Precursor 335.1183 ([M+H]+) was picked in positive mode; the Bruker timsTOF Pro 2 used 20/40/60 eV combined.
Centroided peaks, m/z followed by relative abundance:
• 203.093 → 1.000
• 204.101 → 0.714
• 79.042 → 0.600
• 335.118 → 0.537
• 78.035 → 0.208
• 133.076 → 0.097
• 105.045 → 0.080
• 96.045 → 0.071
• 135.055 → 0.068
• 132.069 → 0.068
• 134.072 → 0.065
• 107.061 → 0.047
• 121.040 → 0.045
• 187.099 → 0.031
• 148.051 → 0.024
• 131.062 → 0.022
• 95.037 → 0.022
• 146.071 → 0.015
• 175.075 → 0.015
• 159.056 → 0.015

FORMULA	C15H18N4O3S
GROUPS	aniline nitrogen; sulfonamide; pyridine; pyrazole; alkyne
SMILES	C#CCCCS(=O)(=O)Nc1c(C)nn(C)c1Oc1cccnc1
